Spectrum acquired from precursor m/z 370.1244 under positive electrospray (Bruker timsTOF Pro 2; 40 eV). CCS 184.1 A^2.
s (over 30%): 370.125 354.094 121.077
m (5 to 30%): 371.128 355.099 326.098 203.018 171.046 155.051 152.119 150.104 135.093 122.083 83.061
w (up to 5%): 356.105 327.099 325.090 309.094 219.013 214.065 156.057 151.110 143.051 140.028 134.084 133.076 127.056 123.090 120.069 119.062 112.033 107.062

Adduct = [M+H]+
Formula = C16H20FN3O4S
Smiles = COc1cc(F)c(S(=O)(=O)NCC2CCn3ccnc3C2)cc1OC
